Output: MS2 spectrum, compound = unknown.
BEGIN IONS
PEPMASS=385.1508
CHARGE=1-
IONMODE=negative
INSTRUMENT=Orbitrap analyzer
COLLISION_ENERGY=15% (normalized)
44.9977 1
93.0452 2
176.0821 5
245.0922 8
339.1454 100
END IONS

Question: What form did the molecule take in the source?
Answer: [M+HCOO]-
Question: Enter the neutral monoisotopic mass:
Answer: 340.1535
Question: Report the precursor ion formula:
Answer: C19H21N4O5-
Question: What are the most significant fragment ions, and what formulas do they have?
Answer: 339.1454 C18H19N4O3-; 245.0922 C13H13N2O3-; 176.0821 C9H10N3O-
Question: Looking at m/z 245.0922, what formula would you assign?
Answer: C13H13N2O3-
Question: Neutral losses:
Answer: CH2O2 (formic acid from the adduct) to 339.1454
Question: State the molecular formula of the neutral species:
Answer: C18H20N4O3
Question: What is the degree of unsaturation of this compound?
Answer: 11
Question: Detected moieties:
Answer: lactam, urea, benzene ring, pyridine, piperazine
Question: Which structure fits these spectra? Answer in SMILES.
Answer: CCOc1ccc(NC(=O)N2CCN(c3cccnc3)C(=O)C2)cc1
